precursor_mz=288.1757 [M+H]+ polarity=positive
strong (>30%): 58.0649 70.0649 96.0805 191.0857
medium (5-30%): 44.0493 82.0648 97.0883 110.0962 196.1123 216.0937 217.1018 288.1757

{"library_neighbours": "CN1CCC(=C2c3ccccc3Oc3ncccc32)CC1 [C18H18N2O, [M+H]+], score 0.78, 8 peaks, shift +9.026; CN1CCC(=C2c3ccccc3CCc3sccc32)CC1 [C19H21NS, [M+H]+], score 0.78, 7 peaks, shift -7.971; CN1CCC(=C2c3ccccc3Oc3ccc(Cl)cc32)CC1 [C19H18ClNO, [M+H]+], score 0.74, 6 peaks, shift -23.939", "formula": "C21H21N", "precursor_ion": "C21H22N+", "class": "Benzenoids / Dibenzocycloheptenes", "smiles": "CN1CCC(=C2c3ccccc3C=Cc3ccccc32)CC1", "name": "Cyproheptadine", "instrument": "Orbitrap ID-X", "collision_energy": "NCE 45%"}
